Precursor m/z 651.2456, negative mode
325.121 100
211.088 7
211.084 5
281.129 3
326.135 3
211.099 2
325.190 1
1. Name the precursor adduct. [2M-H]-
2. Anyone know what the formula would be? C18H18N2O4
3. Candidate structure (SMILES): Cc1nc(-c2ccccc2)ccc1C(=O)NC1CCOC1C(=O)O
4. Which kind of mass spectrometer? Bruker timsTOF Pro 2
5. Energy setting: 40 eV
6. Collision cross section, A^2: 248.8
